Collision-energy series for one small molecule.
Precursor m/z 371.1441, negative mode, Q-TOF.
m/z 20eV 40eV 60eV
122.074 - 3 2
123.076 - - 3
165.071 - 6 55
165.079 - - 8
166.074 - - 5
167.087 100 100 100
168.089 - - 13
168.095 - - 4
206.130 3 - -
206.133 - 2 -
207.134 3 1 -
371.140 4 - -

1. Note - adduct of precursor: [M-H]-
2. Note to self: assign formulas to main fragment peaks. 167.087 C13H11-, 165.071 C13H9-
3. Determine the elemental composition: C20H24N2O3S
4. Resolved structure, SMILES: O=C(NCCN1CCS(=O)(=O)CC1)C(c1ccccc1)c1ccccc1
5. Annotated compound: N-[2-(1,1-dioxo-1lambda6-thiomorpholin-4-yl)ethyl]-2,2-diphenylacetamide
